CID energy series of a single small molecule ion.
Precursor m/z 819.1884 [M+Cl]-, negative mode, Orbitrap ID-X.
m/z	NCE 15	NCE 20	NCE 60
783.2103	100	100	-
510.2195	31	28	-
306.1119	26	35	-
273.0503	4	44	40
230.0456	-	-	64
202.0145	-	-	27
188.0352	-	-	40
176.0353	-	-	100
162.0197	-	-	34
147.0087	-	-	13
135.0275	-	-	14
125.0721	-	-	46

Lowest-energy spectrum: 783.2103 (C38H36ClN8O7S-) on top. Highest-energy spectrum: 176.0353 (C9H6NO3-) on top.
1. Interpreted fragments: 783.2103 C38H36ClN8O7S-; 230.0456 C12H8NO4-; 202.0145 C10H4NO4-; 188.0352 C10H6NO3-; 176.0353 C9H6NO3-; 162.0197 C8H4NO3-; 147.0087 C8H3O3-; 125.0721 C6H9N2O-
2. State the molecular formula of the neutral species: C38H37ClN8O7S
3. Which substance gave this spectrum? dBET1
4. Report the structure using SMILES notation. Cc1sc2c(c1C)C(c1ccc(Cl)cc1)=NC(CC(=O)NCCCCNC(=O)COc1cccc3c1C(=O)N(C1CCC(=O)NC1=O)C3=O)c1nnc(C)n1-2
